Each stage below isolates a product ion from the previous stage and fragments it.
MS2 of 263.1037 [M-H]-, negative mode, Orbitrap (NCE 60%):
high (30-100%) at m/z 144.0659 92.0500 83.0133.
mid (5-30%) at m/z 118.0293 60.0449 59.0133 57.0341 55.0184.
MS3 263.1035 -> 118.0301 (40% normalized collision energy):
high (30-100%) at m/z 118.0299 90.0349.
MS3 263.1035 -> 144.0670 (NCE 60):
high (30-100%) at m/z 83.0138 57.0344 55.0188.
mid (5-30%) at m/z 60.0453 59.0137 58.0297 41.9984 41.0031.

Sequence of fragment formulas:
C13H15N2O4- -(C6H11NO3)-> C7H4NO-
C13H15N2O4- -(C7H5NO)-> C6H10NO3-
{"formula": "C13H16N2O4", "smiles": "O=C(O)CC1COCCN1C(=O)Cc1ccncc1"}
